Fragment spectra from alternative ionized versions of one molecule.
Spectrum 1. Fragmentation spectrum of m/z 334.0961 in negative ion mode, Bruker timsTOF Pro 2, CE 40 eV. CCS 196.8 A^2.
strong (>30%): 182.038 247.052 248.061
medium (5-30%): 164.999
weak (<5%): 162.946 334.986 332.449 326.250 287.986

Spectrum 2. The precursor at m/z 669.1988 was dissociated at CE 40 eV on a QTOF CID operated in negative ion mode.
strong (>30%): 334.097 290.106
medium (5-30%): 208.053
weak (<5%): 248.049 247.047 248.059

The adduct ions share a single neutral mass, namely 335.1034 from 334.0961 as [M-H]-; 335.1030 from 669.1988 as [2M-H]-.
What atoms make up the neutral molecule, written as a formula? C16H18ClN3O3. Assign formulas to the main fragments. from the [M-H]- precursor, 248.061 C12H11ClN3O-; 182.038 C9H9ClNO-; 164.999 C8H4ClNO-. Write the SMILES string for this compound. CC(C)N(Cc1cccc(Cl)c1)C(=O)Cn1cc(C(=O)O)cn1.
